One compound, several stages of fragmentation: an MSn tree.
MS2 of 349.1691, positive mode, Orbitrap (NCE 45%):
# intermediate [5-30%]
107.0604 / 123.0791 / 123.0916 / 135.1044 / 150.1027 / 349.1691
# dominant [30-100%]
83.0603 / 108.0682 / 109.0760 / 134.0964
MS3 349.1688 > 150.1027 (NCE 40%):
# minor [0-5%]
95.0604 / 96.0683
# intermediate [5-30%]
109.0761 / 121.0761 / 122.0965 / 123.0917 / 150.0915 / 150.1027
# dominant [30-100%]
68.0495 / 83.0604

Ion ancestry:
C17H25N4O2S+ -(C9H13NO2S)-> C8H12N3+
{"adduct": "[M+H]+", "formula": "C17H24N4O2S", "smiles": "Cc1ccc(S(=O)(=O)N2CCC(c3nccn3C)C2)cc1N(C)C"}
